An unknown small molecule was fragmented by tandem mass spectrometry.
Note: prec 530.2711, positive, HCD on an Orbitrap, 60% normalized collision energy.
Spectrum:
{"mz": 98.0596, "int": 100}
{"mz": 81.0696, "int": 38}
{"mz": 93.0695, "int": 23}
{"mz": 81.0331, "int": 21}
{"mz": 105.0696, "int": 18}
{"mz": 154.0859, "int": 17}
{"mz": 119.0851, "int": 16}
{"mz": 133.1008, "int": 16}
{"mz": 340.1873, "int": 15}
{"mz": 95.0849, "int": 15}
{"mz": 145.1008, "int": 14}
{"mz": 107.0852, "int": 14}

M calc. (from [M+Na]+): 530.2711 - 22.9892 = 507.2819 Da
Candidates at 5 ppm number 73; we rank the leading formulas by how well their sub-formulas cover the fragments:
C28H42FNO4S 0.0 ppm, 100%
C26H36F3N5O2 -0.5 ppm, 100%
C27H40F2N3O2P -1.5 ppm, 100%
C31H41NO3S +2.3 ppm, 100%
C27H41NO8 -2.6 ppm, 100%
Rather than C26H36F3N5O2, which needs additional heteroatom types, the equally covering C27H41NO8 is selected (-2.6 ppm, RDBE 8).
Which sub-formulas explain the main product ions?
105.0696 C8H9+, loss of C19H32NNaO8
98.0596 C5H8NO+, loss of C22H33NaO7
93.0695 C7H9+, loss of C20H32NNaO8
81.0696 C6H9+, loss of C21H32NNaO8
81.0331 C5H5O+, loss of C22H36NNaO7
Explained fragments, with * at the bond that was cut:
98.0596 *NC(=O)C=CC(*)C
81.0696 *C=CC(C)=CC*
81.0331 *C(=O)C=CC(*)C
Biosynthetic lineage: Fatty acids > Fatty amides
Structure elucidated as CC(=O)OC(C)C=CC(=O)NC1CC(C)C(CC=C(C)C=CC2OC(C)(O)CC3(CO3)C2O)OC1C; its formula is C27H41NO8.
Stereochemical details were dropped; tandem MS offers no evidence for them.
